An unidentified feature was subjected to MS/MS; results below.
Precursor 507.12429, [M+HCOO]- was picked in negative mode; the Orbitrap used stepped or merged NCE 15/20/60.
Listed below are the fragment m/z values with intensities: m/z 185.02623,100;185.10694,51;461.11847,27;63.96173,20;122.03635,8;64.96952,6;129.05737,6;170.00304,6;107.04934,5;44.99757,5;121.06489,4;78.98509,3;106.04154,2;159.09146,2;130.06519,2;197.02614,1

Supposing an [M+HCOO]- ion, M works out to 507.12429 - 44.9982 = 462.1261 Da.
Searched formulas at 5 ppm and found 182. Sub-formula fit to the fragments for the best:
C22H23FN2O6S 0.0 ppm, 89%
C26H18N6OS -0.4 ppm, 89%
C18H22N8O3S2 +1.0 ppm, 89%
C22H26N2O5S2 -4.8 ppm, 100%
C22H26N2O5S2 accounts for the largest share of fragment intensity and is selected (-4.8 ppm, RDBE 11).
Identify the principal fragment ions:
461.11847 C22H25N2O5S2-, loss of formic acid from the adduct (CH2O2)
185.10694 C12H13N2-, loss of C11H14O7S2
185.02623 C8H9O3S-, loss of C15H18N2O4S
170.00304 C7H6O3S-, loss of C16H21N2O4S
129.05737 C9H7N-, loss of C14H20NO7S2
64.96952 HO2S-, loss of C23H26N2O5S
63.96173 O2S-, loss of C23H27N2O5S
Annotation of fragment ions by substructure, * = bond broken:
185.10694 *CC(*)NCCc1c[nH]c2ccccc12
185.02623 *S(=O)(=O)c1ccc(OC)c(C)c1
129.05737 *Cc1c[nH]c2ccccc12
Confirmed: COc1ccc(S(=O)(=O)C2CS(=O)(=O)CC2NCCc2c[nH]c3ccccc23)cc1C (C22H26N2O5S2).
